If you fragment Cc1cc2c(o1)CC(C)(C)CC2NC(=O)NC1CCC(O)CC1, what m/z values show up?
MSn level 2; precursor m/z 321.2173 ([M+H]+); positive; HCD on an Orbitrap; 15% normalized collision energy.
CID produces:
163.1113 : 100 <C11H15O+>; 180.1379 : 43 <C11H18NO+>; 159.1123 : 8 <C7H15N2O2+>
321.2171 : 4 <C18H29N2O3+>
